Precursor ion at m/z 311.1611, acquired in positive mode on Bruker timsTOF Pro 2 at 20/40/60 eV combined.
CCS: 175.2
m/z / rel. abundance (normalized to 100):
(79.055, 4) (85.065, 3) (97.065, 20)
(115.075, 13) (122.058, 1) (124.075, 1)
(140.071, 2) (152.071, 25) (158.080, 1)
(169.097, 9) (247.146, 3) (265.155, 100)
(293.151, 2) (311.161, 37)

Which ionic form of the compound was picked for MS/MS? [M+H]+. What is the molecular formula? C15H22N2O5. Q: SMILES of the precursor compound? CC(C)(C)c1cc(C(=O)NC(C(=O)O)C2CCCOC2)no1.
